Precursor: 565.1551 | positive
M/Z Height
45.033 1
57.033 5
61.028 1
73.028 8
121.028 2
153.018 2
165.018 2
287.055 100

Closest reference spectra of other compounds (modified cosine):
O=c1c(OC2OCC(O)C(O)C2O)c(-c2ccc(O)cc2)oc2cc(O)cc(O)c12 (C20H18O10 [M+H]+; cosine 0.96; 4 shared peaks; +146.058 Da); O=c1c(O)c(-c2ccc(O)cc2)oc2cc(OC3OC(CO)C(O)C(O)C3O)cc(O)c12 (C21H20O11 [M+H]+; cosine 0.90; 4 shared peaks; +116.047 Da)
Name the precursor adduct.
[M+H]+
Possible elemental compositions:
C26H28O14 (-0.1 ppm), C21H28ClF2N6O6P (+2.4 ppm), C16H35ClFN2O14P (-3.6 ppm); 391 CHNOPSFCl formulas within 5 ppm
Proposed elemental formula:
C26H28O14
Label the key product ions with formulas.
287.055 C15H11O6+, 73.028 C3H5O2+, 57.033 C3H5O+
Compound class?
Phenylpropanoids and polyketides > Flavonoids > Flavonoid glycosides
Predicted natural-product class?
Shikimates and Phenylpropanoids / Flavonoids / Flavonols
SMILES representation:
CC1OC(Oc2cc(O)c3c(=O)c(OC4OCC(O)C(O)C4O)c(-c4ccc(O)cc4)oc3c2)C(O)C(O)C1O
Chemical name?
Kaenpferol 3-xyloside 7-rhamnoside
Occurrence, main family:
Fabaceae
Which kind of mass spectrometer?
Orbitrap ID-X
Energy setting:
60% (normalized)
